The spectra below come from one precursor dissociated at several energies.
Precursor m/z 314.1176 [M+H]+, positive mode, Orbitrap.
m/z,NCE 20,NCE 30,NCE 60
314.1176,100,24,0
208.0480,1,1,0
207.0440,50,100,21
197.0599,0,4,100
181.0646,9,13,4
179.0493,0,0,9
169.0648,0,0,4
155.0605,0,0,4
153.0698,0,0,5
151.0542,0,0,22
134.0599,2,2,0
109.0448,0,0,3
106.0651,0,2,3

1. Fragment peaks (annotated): 207.0440 C14H7O2+, 181.0646 C13H9O+, 151.0542 C12H7+
2. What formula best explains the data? C21H15NO2
3. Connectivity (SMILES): Cc1ccc(NC(=O)c2cccc3c2-c2ccccc2C3=O)cc1
4. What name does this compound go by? n-(4-methylphenyl)-9-oxo-9h-fluorene-4-carboxamide
